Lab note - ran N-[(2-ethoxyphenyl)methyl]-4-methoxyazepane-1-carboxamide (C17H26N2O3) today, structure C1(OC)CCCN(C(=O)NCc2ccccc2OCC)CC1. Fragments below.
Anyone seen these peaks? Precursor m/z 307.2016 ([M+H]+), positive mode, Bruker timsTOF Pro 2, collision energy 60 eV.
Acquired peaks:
- intense (above 30% of base peak): 91.055 [C7H7+]
- moderate (5-30%): 107.050 [C7H7O+]	98.097 [C6H12N+]	79.055 [C6H7+]	77.039 [C6H5+]
- faint (below 5%): 135.081 [C9H11O+]	115.055 [C9H7+]	102.055
